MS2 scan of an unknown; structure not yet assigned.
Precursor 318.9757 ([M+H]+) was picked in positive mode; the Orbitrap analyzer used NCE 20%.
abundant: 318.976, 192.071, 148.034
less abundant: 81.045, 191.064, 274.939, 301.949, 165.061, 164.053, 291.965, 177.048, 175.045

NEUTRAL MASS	317.9688
PRECURSOR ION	C10H12IN2S+
FRAGMENTS	274.939 C9H8IS+, 192.071 C10H12N2S+, 191.064 C10H11N2S+, 148.034 C9H8S+, 81.045 C4H5N2+
FORMULA	C10H11IN2S
GROUPS	thiophene
SMILES	C1=CC(c2c(C)sc(C)c2I)N=CN1
NAME	6-(4-iodo-2,5-dimethyl-3-thienyl)-1,6-dihydropyrimidine
